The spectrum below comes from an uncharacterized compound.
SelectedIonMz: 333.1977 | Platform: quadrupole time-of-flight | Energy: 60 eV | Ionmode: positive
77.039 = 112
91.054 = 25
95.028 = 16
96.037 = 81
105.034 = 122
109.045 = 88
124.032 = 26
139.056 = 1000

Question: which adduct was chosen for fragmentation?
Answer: [M+H-NH3]+
Question: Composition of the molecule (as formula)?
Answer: C19H28FN3O2
Question: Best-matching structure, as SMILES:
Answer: COc1ccc(CN2CCN(C(=O)C3CCCC(N)C3)CC2)cc1F
